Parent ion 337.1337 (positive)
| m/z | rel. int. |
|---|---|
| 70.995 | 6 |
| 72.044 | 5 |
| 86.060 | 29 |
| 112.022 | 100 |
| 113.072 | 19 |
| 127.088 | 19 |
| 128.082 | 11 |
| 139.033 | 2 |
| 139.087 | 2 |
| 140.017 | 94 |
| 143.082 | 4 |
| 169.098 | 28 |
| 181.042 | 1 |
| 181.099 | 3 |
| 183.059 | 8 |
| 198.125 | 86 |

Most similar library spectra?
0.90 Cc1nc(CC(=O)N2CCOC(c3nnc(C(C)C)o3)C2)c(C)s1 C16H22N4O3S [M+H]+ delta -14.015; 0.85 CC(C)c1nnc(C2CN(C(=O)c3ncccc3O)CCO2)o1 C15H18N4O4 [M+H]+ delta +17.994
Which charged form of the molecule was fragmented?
[M+H]+
Assigned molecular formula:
C15H20N4O3S
Which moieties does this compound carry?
amide; morpholine; thiazole
Can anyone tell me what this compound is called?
2-(2-methyl-1,3-thiazol-4-yl)-1-{2-[5-(propan-2-yl)-1,3,4-oxadiazol-2-yl]morpholin-4-yl}ethan-1-one
Can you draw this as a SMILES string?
Cc1nc(CC(=O)N2CCOC(c3nnc(C(C)C)o3)C2)cs1
MS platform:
Bruker timsTOF Pro 2
Which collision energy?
40 eV
CCS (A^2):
174.4
